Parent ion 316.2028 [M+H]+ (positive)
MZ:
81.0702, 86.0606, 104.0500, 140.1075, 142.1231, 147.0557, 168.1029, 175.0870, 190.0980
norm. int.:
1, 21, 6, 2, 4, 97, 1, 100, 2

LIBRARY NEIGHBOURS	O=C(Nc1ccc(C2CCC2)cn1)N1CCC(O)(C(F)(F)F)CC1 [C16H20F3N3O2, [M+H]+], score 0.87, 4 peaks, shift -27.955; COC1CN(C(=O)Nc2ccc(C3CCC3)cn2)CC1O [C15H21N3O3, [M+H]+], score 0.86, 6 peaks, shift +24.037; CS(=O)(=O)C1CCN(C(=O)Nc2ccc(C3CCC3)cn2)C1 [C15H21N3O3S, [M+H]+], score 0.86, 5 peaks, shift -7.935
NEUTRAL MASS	315.1947
CANDIDATE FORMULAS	C16H30NO3P (-2.6 ppm), C18H25N3O2 (+2.7 ppm), C8H26FN9OS (-3.1 ppm), C17H30ClNO2 (-3.1 ppm); 18 CHNOPSFCl formulas within 10 ppm
FORMULA	C18H25N3O2
PRECURSOR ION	C18H26N3O2+
GROUPS	urea, pyridine, morpholine
NAME	N-(5-cyclobutylpyridin-2-yl)-3-(cyclopropylmethyl)morpholine-4-carboxamide
SMILES	O=C(Nc1ccc(C2CCC2)cn1)N1CCOCC1CC1CC1
INSTRUMENT	Bruker timsTOF Pro 2
COLLISION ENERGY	40 eV
CCS	180.1
